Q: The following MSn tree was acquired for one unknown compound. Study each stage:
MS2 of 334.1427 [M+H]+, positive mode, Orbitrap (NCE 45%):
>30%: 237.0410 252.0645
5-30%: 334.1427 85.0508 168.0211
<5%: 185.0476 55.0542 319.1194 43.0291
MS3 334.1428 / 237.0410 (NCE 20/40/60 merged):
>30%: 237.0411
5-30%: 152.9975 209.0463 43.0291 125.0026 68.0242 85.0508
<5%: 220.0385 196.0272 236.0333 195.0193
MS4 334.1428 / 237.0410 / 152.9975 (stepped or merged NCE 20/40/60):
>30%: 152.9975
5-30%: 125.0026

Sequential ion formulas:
C16H21ClN5O+, minus C7H13 gives C9H8ClN5O+
What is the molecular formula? C16H20ClN5O
Any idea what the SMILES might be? COc1ccc(Cl)cc1-c1nc(N)nc(NC2CCCCC2)n1
